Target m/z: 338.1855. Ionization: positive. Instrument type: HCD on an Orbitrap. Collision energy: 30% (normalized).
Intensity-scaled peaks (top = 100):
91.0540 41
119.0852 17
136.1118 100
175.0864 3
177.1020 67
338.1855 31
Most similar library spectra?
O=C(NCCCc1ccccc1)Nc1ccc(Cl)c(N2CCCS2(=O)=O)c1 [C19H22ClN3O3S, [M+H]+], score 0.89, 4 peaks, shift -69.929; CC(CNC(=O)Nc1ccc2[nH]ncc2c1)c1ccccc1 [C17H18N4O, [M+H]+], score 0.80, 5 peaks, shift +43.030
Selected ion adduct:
[M+H]+
Anyone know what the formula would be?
C20H23N3O2
Total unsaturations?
11
Putative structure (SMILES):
CCN1C(=O)Cc2cc(NC(=O)NCCCc3ccccc3)ccc21
